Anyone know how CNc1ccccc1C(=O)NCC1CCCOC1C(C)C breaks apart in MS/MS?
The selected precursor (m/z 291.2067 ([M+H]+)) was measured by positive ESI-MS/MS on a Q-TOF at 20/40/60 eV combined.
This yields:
above 30% of base peak | 134.0610 [C8H8NO+]
5-30% | 291.2078 [C17H27N2O2+]	116.0501 [C8H6N+]	106.0656 [C7H8N+]	91.0548 [C7H7+]	77.0391 [C6H5+]
below 5% | 79.0545 [C6H7+]
CCS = 172.9
